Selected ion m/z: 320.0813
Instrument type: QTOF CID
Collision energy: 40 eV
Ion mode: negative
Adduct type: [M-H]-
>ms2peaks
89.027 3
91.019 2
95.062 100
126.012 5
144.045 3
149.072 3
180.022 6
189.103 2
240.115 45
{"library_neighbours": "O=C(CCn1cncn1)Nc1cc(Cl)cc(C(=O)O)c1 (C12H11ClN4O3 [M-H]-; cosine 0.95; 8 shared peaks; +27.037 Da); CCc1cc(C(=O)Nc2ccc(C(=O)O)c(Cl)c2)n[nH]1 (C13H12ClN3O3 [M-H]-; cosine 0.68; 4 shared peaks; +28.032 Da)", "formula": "C15H16ClN3O3", "groups": "carboxylic acid; amide; benzene ring; pyrazole; aryl chloride", "smiles": "Cc1cc(C)n(CCC(=O)Nc2cc(Cl)cc(C(=O)O)c2)n1"}
